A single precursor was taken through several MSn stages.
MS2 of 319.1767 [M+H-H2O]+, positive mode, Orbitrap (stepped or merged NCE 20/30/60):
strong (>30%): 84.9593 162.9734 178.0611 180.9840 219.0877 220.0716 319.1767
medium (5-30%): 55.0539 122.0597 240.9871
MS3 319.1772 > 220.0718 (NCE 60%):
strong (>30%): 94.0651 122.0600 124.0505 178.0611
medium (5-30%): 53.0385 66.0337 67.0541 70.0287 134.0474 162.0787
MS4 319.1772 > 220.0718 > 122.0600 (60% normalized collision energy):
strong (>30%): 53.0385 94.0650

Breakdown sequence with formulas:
C16H23N4O3+ -(C6H13N)-> C10H10N3O3+ -(C3H2N2O2)-> C7H8NO+
{"formula": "C16H24N4O4", "smiles": "c1(CCC(=O)NC(CO)C(C)CC)c(C)[nH]c2cc(=O)[nH]n2c1=O"}
